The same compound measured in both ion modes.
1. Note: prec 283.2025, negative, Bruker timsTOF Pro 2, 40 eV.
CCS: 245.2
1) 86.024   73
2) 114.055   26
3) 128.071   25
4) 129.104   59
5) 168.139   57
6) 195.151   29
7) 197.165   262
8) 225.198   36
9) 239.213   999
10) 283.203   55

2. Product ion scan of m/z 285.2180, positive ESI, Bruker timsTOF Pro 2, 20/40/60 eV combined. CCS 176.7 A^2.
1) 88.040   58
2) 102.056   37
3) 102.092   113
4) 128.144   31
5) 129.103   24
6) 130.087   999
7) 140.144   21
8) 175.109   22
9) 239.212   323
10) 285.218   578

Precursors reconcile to 284.2098 from 283.2025 as [M-H]-, 284.2107 from 285.2180 as [M+H]+.
{"formula": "C15H28N2O3", "fragments": "from the [M+H]+ precursor, 239.212 C14H27N2O+, 130.087 C6H12NO2+, 102.092 C5H12NO+, 102.056 C4H8NO2+, 88.040 C3H6NO2+", "smiles": "CCCN(CC(=O)O)CC(=O)NC1CCCC(C)C1C"}
